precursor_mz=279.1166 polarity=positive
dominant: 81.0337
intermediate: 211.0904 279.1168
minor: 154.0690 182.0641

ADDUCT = [M+H]+
FORMULA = C14H18N2O2S
FRAGMENTS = 211.0904 C10H15N2OS+; 182.0641 C9H12NOS+; 154.0690 C8H12NS+; 81.0337 C5H5O+
SMILES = CC(C)Cc1csc(CC(=O)NCc2ccco2)n1
INSTRUMENT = Bruker timsTOF Pro 2
COLLISION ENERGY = 20 eV
CCS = 168.8
